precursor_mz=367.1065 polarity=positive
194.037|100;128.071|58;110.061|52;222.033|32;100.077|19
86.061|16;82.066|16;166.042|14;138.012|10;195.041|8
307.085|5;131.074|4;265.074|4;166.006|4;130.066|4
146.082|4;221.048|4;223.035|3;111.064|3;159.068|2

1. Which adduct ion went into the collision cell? [M+H]+
2. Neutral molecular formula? C17H19ClN2O5
3. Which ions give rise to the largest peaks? 222.033 C11H9ClNO2+; 194.037 C10H9ClNO+; 128.071 C6H10NO2+; 110.061 C6H8NO+; 100.077 C5H10NO+
4. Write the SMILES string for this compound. O=C(O)CC1CN(C(=O)C2CCN(c3ccc(Cl)cc3)C2=O)CCO1
5. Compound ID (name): 2-{4-[1-(4-chlorophenyl)-2-oxopyrrolidine-3-carbonyl]morpholin-2-yl}acetic acid
6. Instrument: Bruker timsTOF Pro 2
7. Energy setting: 40 eV
8. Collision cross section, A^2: 185.3
